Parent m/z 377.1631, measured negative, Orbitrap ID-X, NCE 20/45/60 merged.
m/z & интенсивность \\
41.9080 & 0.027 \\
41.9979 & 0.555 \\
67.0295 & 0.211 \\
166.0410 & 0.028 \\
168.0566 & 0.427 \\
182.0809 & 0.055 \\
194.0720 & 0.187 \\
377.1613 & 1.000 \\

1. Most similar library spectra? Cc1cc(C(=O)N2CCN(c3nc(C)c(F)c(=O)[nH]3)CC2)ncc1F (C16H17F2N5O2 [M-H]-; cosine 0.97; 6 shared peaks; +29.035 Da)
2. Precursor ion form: [M-H]-
3. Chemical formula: C18H23FN4O4
4. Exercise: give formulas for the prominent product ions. 41.9979 CNO-
5. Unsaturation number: 9
6. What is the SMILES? Cc1nc(N2CCN(C(=O)c3ccc(COC(C)C)o3)CC2)[nH]c(=O)c1F
